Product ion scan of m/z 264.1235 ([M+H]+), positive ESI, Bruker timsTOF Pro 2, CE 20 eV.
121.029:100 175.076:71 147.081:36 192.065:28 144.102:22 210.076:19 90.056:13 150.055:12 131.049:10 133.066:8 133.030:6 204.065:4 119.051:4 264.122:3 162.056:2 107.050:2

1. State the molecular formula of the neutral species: C14H17NO4
2. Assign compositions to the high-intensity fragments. 210.076 C10H12NO4+, 192.065 C10H10NO3+, 175.076 C11H11O2+, 150.055 C8H8NO2+, 147.081 C10H11O+, 131.049 C9H7O+, 121.029 C7H5O2+, 90.056 C3H8NO2+
3. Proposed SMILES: C(=O)(O)CCNC(=O)c1ccccc1OCC1CC1
4. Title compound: 3-{[2-(cyclopropylmethoxy)phenyl]formamido}propanoic acid
